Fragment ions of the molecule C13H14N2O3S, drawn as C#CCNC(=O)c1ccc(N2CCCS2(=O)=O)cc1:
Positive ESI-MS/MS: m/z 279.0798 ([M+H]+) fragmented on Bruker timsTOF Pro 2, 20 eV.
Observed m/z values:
'279.0798' '100.0' <C13H15N2O3S+>; '224.0377' '28.9' <C10H10NO3S+>; '215.1175' '3.9' <C13H15N2O+>; '187.0870' '75.9' <C11H11N2O+>; '132.0449' '3.1' <C8H6NO+>; '106.0655' '3.3' <C7H8N+>
CCS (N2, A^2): 165.7
